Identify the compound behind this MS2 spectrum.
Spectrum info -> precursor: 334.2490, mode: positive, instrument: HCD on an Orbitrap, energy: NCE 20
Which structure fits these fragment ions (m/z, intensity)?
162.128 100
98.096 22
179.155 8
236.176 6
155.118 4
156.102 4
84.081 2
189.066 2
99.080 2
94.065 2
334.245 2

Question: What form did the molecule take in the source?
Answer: [M+H]+
Question: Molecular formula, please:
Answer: C19H31N3O2
Question: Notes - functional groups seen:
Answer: amide
Question: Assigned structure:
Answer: Cn1cccc1C1CCCCCN1C(=O)CNC(=O)CC(C)(C)C
